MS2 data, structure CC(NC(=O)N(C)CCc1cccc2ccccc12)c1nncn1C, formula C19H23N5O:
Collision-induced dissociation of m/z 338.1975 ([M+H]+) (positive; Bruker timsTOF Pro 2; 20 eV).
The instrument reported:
BEGIN PEAKS
186.1283 (100) C13H16N+
153.0779 (94) C6H9N4O+
155.0861 (14) C12H11+
338.1980 (14) C19H24N5O+
110.0723 (7) C5H8N3+
END PEAKS
Collision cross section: 171.5
